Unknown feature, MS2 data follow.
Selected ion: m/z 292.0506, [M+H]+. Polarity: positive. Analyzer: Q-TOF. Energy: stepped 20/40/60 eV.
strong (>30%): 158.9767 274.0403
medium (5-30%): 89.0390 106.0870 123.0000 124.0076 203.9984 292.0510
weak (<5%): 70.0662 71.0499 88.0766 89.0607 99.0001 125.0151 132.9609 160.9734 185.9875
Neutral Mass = 291.0429
Precursor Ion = C12H16Cl2NO3+
Fragments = 274.0403 C12H14Cl2NO2+; 158.9767 C7H5Cl2+; 123.0000 C7H4Cl+
Neutral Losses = H2O (water) to 274.0403
Formula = C12H15Cl2NO3
Rdbe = 5
Groups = amide; alcohol; benzene ring; aryl chloride
Smiles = CC(CO)(CO)NC(=O)Cc1cccc(Cl)c1Cl
